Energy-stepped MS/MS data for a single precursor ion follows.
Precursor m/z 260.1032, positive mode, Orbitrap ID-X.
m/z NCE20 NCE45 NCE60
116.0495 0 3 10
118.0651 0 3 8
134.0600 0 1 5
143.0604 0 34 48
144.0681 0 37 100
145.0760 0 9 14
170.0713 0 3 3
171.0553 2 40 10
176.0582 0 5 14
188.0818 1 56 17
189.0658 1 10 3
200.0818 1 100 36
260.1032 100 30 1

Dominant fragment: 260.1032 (C13H14N3O3+) at low energy, 144.0681 (C9H8N2+) at high energy.
adduct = [M+H]+
fragments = 200.0818 C11H10N3O+, 188.0818 C10H10N3O+, 171.0553 C10H7N2O+, 145.0760 C9H9N2+, 144.0681 C9H8N2+, 143.0604 C9H7N2+
formula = C13H13N3O3
smiles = N(CCC(=O)O)C(=O)c1cccc(-n2ccnc2)c1
